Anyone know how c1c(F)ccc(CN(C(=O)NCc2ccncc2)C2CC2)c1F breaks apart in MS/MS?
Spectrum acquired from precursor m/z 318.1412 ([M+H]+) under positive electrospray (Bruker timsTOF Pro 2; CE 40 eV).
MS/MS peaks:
93.058;0.12
107.061;0.10
108.069;0.04
127.036;0.27
135.056;1.00
Collision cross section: 175.4
